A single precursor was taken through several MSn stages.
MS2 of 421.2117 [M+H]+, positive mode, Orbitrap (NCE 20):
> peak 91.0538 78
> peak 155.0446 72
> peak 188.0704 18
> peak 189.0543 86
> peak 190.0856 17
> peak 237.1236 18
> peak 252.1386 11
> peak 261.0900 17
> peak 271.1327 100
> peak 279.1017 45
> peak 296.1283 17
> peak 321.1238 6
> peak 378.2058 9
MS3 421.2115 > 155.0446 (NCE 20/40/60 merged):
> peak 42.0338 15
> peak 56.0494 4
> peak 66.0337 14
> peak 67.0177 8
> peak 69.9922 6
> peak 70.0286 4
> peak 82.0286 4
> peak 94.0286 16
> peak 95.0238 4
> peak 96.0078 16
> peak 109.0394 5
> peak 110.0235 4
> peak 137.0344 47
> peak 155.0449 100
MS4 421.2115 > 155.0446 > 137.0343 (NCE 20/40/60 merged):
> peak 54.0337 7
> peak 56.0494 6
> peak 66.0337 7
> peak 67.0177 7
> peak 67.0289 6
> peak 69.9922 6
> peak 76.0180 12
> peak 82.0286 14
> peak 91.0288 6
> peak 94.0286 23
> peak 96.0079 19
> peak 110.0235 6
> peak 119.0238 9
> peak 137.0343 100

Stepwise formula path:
C25H29N2O4+ -(C19H22O)-> C6H7N2O3+ -(H2O)-> C6H5N2O2+
1. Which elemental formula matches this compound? C25H28N2O4
2. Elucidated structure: CC1=C(C(=O)OC2CCCC2C)C(c2ccccc2OCc2ccccc2)NC(=O)N1
3. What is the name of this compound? 2-methylcyclopentyl 4-[2-(benzyloxy)phenyl]-6-methyl-2-oxo-1,2,3,4-tetrahydropyrimidine-5-carboxylate
